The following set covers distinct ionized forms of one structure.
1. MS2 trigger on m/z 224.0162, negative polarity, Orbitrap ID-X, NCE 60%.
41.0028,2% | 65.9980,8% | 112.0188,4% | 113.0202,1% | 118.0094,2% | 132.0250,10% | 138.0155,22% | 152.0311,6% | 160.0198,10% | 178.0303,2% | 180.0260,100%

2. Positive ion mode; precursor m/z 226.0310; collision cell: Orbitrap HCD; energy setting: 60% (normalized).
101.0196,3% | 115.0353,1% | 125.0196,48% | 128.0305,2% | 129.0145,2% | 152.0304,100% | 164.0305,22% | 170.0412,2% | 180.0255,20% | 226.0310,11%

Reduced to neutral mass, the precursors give 225.0235 from 224.0162 as [M-H]-, 225.0237 from 226.0310 as [M+H]+.
Formula	C10H5F2NO3
Fragments	from the [M-H]- precursor, 180.0260 C9H4F2NO-; 160.0198 C9H3FNO-; 152.0311 C8H4F2N-; 132.0250 C8H3FN-
Smiles	O=C(O)c1c[nH]c2cc(F)c(F)cc2c1=O
